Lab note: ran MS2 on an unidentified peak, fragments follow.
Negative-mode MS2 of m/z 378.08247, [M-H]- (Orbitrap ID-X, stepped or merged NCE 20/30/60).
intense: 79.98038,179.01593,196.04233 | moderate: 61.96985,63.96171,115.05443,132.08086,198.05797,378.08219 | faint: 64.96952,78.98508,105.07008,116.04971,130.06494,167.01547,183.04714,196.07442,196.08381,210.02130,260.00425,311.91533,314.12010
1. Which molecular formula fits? C18H21NO4S2
2. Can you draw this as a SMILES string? Cc1ccc(CCS(=O)(=O)NC2CS(=O)(=O)Cc3ccccc32)cc1
